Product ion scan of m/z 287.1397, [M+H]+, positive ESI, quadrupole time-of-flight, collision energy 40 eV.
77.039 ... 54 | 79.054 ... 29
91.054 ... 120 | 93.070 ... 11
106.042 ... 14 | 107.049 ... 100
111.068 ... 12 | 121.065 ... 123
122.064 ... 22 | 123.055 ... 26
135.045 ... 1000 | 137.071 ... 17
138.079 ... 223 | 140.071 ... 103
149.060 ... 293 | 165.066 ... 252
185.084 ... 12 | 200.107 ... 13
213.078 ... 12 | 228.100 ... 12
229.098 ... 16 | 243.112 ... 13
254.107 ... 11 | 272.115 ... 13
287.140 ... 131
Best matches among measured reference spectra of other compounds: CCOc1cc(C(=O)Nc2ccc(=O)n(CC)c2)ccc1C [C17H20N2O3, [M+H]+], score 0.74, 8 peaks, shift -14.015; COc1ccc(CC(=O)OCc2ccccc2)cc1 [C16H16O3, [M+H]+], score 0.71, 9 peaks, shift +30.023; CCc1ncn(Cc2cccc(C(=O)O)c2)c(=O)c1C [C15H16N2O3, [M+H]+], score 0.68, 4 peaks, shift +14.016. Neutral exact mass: 286.1317. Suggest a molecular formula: C16H18N2O3. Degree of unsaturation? 9. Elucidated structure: c1(C)ccc(C(=O)Nc2cn(C)c(=O)cc2C)cc1OC. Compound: N-(1,4-dimethyl-6-oxo-1,6-dihydropyridin-3-yl)-3-methoxy-4-methylbenzamide.
